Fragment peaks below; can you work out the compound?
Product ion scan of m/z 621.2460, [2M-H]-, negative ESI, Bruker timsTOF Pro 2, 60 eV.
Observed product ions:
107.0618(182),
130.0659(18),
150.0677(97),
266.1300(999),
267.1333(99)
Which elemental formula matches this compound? C17H17N3O3
What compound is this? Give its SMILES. O=C(NC1CC(C(=O)O)c2ccccc21)c1c[nH]c(C2CC2)n1
